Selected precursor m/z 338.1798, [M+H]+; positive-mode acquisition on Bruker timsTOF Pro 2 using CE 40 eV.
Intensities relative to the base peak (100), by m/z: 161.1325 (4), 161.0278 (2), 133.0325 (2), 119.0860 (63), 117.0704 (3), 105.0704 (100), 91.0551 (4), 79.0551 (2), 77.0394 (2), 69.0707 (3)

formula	C18H27NO3S
fragments	161.1325 C12H17+; 105.0704 C8H9+; 91.0551 C7H7+
rdbe	6
smiles	Cc1cccc(C(NC(=O)C2CCS(=O)(=O)CC2)C(C)(C)C)c1
